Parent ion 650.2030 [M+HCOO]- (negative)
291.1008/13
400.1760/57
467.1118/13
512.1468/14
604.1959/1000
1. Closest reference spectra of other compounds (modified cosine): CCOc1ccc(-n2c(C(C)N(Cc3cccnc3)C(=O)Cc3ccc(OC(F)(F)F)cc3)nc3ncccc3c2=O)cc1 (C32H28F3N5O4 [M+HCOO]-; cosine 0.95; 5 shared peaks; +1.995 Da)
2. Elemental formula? C32H27F4N5O3
3. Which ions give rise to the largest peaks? 604.1959 C32H26F4N5O3-
4. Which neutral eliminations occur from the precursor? CH2O2 (formic acid from the adduct) to 604.1959
5. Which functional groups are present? amide, benzene ring, pyridine, pyrimidine, trifluoromethyl, aryl fluoride
6. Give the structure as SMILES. CCOc1ccc(-n2c(C(C)N(Cc3cccnc3)C(=O)Cc3ccc(F)c(C(F)(F)F)c3)nc3ncccc3c2=O)cc1
7. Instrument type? Orbitrap ID-X
8. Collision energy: 20% (normalized)
